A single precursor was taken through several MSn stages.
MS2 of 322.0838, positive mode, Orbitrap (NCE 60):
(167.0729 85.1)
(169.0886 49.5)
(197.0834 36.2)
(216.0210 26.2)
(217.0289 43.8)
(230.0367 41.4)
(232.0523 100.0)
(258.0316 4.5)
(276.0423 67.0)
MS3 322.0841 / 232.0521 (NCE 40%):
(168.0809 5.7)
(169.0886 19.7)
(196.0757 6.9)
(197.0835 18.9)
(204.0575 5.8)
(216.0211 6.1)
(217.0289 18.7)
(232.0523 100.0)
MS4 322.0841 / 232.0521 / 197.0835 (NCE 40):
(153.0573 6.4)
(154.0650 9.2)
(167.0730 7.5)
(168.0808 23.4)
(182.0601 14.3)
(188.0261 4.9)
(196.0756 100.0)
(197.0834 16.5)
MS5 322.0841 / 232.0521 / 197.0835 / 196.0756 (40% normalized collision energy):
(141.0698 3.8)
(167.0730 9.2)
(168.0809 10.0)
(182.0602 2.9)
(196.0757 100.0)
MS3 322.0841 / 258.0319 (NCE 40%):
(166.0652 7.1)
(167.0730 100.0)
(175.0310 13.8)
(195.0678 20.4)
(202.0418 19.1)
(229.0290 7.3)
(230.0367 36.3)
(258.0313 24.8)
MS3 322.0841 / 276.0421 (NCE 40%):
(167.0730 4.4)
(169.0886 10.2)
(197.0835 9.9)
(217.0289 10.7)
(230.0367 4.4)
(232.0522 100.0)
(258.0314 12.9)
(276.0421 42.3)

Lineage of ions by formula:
C16H17ClNO4+, minus C3H6O3 gives C13H11ClNO+, minus Cl gives C13H11NO+, minus H gives C13H10NO+
C16H17ClNO4+, minus C2H8O2 gives C14H9ClNO2+
C16H17ClNO4+, minus C2H6O gives C14H11ClNO3+
1. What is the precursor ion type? [M+H]+
2. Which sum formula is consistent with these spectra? C16H16ClNO4
3. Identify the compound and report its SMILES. CCOC(=O)c1cc(-c2cc(Cl)ccc2C(=O)O)n(C)c1C
4. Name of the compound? 4-Chloro-2-(4-(ethoxycarbonyl)-1,5-dimethyl-1H-pyrrol-2-yl)benzoic acid
